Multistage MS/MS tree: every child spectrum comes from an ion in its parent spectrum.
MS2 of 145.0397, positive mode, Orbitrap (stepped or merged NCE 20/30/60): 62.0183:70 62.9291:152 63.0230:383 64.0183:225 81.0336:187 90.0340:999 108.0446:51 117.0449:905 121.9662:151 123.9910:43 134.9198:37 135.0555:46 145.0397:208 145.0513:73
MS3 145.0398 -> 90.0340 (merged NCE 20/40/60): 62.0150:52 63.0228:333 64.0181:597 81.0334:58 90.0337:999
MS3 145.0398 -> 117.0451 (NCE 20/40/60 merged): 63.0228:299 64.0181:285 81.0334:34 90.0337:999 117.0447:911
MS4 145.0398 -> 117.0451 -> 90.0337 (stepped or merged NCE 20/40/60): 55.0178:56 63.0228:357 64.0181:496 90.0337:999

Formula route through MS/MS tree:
C8H5N2O+ -(C2HNO)-> C6H4N+
C8H5N2O+ -(CO)-> C7H5N2+ -(CHN)-> C6H4N+
Question: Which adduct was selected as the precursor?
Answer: [M+H-H2O]+
Question: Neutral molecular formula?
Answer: C8H6N2O2
Question: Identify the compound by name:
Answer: 1H-Indazole-7-carboxylic acid
Question: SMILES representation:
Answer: O=C(O)c1cccc2cn[nH]c12
